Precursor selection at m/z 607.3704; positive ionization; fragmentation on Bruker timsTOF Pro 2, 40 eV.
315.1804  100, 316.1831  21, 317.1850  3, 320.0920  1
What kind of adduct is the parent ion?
[2M+Na]+
Exact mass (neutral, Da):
292.1899
State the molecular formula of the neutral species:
C15H24N4O2
